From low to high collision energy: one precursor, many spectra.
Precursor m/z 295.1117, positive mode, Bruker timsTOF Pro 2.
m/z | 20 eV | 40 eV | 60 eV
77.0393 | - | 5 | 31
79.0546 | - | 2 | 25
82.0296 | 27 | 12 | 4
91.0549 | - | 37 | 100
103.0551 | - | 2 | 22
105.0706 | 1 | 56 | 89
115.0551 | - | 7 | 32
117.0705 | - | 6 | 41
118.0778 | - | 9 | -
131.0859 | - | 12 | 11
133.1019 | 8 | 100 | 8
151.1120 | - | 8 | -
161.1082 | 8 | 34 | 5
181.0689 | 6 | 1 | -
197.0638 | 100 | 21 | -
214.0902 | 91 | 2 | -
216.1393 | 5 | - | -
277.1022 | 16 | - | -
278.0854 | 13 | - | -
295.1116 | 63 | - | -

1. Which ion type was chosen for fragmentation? [M+H]+
2. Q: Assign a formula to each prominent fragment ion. 278.0854 C14H16NO3S+, 277.1022 C14H17N2O2S+, 214.0902 C10H16NO2S+, 197.0638 C10H13O2S+, 133.1019 C10H13+, 131.0859 C10H11+, 117.0705 C9H9+, 115.0551 C9H7+
3. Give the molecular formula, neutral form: C14H18N2O3S
4. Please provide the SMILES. CC(C)(C)c1ccc(S(=O)(=O)NCc2cocn2)cc1
